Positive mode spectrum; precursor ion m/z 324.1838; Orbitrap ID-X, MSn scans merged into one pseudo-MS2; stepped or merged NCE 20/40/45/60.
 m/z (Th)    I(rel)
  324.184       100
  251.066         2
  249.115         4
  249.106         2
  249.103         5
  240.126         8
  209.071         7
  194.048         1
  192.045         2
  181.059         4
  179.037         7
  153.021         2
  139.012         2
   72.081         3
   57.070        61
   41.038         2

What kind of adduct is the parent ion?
[M+H]+
What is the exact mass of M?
323.1764
Which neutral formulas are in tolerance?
C17H26ClN3O (+0.3 ppm), C12H23F2N5O3 (-1.2 ppm), C15H22FN5O2 (+2.4 ppm); 10 CHNOPSFCl formulas within 5 ppm
Which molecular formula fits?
C17H26ClN3O
Assign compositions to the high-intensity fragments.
249.115 C14H18ClN2+; 240.126 C12H19ClN3+; 179.037 C9H8ClN2+; 72.081 C4H10N+; 57.070 C4H9+
Structure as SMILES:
CCN1CCN(c2c(Cl)cccc2NC(=O)C(C)(C)C)CC1
What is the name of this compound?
N-[3-chloro-2-(4-ethylpiperazin-1-yl)phenyl]-2,2-dimethylpropanamide
